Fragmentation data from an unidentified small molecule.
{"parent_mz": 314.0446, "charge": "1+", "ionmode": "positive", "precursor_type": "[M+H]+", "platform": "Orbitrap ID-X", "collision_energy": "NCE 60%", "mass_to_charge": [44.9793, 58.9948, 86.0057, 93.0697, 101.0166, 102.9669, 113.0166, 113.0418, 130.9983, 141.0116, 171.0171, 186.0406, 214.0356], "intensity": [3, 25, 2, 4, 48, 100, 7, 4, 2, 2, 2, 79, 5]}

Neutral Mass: 313.0377
Precursor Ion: C12H16N3OS3+
Formula: C12H15N3OS3
Smiles: CC(C)(C)c1csc(SCC(=O)Nc2nccs2)n1
